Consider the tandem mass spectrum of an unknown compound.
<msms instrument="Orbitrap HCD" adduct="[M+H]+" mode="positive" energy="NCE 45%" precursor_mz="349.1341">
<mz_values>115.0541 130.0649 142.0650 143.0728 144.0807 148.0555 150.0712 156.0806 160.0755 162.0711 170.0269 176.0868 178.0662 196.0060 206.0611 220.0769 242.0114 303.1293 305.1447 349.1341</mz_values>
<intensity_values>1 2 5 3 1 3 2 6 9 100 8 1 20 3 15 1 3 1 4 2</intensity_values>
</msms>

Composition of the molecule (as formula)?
C21H17FN2O2
Structure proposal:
Cc1c(Cc2ccc3ccccc3n2)c2cc(F)ccc2n1CC(=O)O
